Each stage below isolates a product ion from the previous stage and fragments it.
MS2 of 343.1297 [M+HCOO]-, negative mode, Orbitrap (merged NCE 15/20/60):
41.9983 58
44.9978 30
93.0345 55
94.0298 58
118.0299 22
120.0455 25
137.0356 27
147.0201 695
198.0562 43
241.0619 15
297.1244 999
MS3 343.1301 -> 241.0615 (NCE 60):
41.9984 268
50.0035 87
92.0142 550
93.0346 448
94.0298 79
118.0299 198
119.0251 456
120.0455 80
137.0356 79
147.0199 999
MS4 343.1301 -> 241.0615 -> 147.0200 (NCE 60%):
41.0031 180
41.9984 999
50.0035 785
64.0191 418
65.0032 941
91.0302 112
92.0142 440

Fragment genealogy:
C18H19N2O5- -(C5H10O2)-> C13H9N2O3- -(C6H6O)-> C7H3N2O2-
{"formula": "C17H18N2O3", "smiles": "CC1(C)CC(NC(=O)c2cc[nH]c(=O)c2)c2ccccc2O1"}
